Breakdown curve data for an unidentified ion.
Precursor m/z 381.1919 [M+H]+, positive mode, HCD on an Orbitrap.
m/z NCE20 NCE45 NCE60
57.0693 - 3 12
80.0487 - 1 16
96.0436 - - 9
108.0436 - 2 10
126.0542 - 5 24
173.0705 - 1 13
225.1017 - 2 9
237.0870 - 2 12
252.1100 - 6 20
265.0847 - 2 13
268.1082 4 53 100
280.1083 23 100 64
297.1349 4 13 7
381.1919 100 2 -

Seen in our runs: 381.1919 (C21H25N4O3+) tops the low-energy scan, 268.1082 (C15H14N3O2+) tops the high-energy scan.
Major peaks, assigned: 297.1349 C16H17N4O2+, 280.1083 C16H14N3O2+, 268.1082 C15H14N3O2+, 80.0487 C5H6N+, 57.0693 C4H9+
Provide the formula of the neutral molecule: C21H24N4O3
Assigned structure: CC(C)CC(=O)N1CCc2nc3cc(-c4ccc(OC)cc4)[nH]n3c(=O)c2C1
